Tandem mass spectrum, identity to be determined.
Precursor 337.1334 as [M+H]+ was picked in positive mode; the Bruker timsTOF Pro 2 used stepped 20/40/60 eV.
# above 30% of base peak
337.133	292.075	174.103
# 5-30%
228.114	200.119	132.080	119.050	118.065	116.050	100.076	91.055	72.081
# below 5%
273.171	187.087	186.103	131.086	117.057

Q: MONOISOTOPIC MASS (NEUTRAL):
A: 336.1256
Q: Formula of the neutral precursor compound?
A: C15H20N4O3S
Q: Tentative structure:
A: c1(C)ccccc1-c1nnc(S(=O)(=O)C(C)C(=O)N(C)C)n1C
